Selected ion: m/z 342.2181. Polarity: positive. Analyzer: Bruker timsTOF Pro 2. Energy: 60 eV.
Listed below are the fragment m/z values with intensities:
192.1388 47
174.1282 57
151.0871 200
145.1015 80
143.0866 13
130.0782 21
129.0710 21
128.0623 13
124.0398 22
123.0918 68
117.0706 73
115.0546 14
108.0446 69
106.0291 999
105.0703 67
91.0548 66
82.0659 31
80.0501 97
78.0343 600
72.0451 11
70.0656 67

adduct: [M+H]+
formula: C20H27N3O2
smiles: CN(C)C(=O)c1ccc(CN2CCC(c3ccccc3)C(CO)C2)[nH]1
name: 5-{[(3R,4R)-3-(hydroxymethyl)-4-phenylpiperidin-1-yl]methyl}-N,N-dimethyl-1H-pyrrole-2-carboxamide
